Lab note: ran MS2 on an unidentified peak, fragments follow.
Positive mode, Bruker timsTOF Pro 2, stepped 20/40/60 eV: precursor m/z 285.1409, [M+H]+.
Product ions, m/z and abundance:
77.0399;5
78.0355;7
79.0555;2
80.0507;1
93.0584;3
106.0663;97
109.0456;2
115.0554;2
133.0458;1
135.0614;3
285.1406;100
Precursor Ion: C17H18FN2O+
Formula: C17H17FN2O
Groups: amide; benzene ring; pyridine; aryl fluoride
Smiles: O=C(NCCc1cccnc1)C1(c2ccc(F)cc2)CC1
